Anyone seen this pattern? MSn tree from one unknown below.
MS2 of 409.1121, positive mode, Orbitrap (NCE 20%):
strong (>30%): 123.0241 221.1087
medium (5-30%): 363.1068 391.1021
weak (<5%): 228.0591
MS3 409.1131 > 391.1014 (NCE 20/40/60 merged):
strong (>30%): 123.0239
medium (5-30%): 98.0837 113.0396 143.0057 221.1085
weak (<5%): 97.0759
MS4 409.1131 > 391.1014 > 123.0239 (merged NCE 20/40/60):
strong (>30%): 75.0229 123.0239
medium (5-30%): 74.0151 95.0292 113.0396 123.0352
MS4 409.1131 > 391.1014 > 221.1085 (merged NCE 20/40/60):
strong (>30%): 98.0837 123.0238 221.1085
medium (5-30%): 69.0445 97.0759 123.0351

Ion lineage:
C20H20ClF2N2O3+ -(H2O)-> C20H18ClF2N2O2+ -(C13H14ClFN2O)-> C7H4FO+
C20H20ClF2N2O3+ -(H2O)-> C20H18ClF2N2O2+ -(C8H4ClFO)-> C12H14FN2O+
{"adduct": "[M+H]+", "formula": "C20H19ClF2N2O3", "smiles": "c1c(Cl)ccc(C(O)C(=O)N2CCCN(C(=O)c3ccc(F)cc3)CC2)c1F"}
